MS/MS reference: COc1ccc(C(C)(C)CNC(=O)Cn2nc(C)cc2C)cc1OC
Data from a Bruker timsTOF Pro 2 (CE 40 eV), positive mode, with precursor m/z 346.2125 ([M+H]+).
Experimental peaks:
97.0765 6 C5H9N2+
109.0766 100 C6H9N2+
124.0521 8
136.0526 18
138.0681 19 C6H8N3O+
151.0760 94
154.0981 11 C7H12N3O+
161.0971 5 C11H13O+
165.0915 10 C10H13O2+
178.0994 6
193.1230 24 C12H17O2+
208.1451 6 C11H18N3O+
